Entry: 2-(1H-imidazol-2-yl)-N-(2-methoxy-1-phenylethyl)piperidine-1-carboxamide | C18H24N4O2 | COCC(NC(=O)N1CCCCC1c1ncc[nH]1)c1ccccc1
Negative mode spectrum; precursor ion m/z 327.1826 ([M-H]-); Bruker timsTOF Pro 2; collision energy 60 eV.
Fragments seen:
质荷比       相对强度      归属
67.031    6         C3H3N2-
92.025    7         C4H2N3-
93.045    12        C5H5N2-
94.041    3         C4H4N3-
106.054   15        C6H6N2-
120.056   5         C6H6N3-
148.087   26        C8H10N3-
150.104   100       C8H12N3-
Collision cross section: 182.5
